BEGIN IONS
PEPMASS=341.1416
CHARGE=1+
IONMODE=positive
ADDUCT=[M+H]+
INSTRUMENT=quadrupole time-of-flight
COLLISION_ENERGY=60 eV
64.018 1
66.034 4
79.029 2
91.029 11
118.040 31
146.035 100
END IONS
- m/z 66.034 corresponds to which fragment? C4H4N+
- Molecular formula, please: C18H17FN4O2
- Calculate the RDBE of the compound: 12
- Can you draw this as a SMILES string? O=C(c1cnn2cccnc12)N1CCC(Oc2cccc(F)c2)CC1
